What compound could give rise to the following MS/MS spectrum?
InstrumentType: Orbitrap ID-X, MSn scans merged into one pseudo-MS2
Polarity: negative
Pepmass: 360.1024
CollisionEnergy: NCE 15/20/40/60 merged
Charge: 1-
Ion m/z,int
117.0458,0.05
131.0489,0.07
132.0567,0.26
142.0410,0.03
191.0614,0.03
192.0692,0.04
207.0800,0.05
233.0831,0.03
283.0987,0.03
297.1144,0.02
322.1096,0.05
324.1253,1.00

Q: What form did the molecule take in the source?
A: [M+Cl]-
Q: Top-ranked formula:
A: C20H15N5
Q: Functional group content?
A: aniline nitrogen, benzene ring, imidazole
Q: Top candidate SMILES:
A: N(c1cccc(-c2nc3ccccc3[nH]2)c1)c1nc2ccccc2[nH]1
